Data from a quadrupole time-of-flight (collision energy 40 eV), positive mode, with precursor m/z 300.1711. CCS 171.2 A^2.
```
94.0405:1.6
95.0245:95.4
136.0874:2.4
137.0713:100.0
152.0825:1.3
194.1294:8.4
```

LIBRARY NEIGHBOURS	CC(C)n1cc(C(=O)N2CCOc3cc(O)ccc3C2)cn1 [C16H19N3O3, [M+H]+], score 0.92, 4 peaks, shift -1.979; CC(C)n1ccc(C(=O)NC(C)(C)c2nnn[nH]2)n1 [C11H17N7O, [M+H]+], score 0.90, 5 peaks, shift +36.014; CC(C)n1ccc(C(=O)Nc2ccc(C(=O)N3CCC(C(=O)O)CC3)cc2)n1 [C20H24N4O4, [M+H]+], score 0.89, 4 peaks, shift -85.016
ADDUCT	[M+H]+
NEUTRAL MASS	299.1634
CANDIDATE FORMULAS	C8H23FN7O2P (+1.1 ppm), C17H21N3O2 (+1.5 ppm), C12H24F3N3S (-1.6 ppm); 23 CHNOPSFCl formulas within 10 ppm
FORMULA	C17H21N3O2
FRAGMENTS	194.1294 C10H16N3O+, 137.0713 C7H9N2O+, 95.0245 C4H3N2O+
GROUPS	amide, benzene ring, pyrazole
SMILES	CC1CN(C(=O)c2ccn(C(C)C)n2)Cc2ccccc2O1
NAME	2-methyl-4-[1-(propan-2-yl)-1H-pyrazole-3-carbonyl]-2,3,4,5-tetrahydro-1,4-benzoxazepine
